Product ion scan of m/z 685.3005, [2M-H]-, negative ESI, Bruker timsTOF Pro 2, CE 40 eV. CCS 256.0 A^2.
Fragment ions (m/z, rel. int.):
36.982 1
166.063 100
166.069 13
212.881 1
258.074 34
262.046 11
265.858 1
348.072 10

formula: C18H21N3O4
smiles: C(NC(=O)c1c(C)c(C)n[nH]c1=O)C(CC)(C(=O)O)c1ccccc1
name: 2-{[(5,6-dimethyl-3-oxo-2,3-dihydropyridazin-4-yl)formamido]methyl}-2-phenylbutanoic acid
